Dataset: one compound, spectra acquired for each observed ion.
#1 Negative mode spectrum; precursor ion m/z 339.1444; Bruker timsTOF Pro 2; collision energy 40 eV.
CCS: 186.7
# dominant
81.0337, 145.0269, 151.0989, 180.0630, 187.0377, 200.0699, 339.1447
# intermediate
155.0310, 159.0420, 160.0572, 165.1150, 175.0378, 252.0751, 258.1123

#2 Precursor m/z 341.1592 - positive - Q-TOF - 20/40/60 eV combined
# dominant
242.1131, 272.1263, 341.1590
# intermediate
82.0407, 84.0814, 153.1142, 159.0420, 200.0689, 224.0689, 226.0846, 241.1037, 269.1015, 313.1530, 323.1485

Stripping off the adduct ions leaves 340.1517 from 339.1444 as [M-H]-, 340.1519 from 341.1592 as [M+H]+.
Which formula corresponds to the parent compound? C16H19F3N4O. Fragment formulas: from the [M+H]+ precursor, 323.1485 C16H18F3N4+, 272.1263 C14H17F3NO+, 269.1015 C12H12F3N4+, 159.0420 C8H6F3+, 84.0814 C5H10N+. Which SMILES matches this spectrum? CC1(C)CN(Cc2c[nH]nn2)CC(c2cccc(C(F)(F)F)c2)O1.
